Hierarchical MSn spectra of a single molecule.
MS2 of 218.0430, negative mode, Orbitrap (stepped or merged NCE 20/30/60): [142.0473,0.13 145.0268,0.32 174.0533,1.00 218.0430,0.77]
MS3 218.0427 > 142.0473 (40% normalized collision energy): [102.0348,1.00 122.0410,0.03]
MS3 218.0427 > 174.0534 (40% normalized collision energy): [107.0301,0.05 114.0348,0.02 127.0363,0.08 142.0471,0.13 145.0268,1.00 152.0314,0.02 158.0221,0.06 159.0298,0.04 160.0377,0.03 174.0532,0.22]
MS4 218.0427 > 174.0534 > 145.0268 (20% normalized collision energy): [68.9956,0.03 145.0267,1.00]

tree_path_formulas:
C9H7F3NO2- -(C2HFO2)-> C7H6F2N-
C9H7F3NO2- -(CO2)-> C8H7F3N- -(CH3N)-> C7H4F3-
1. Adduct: [M-H]-
2. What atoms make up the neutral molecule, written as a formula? C9H8F3NO2
3. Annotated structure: O=C(O)CNc1cccc(C(F)(F)F)c1
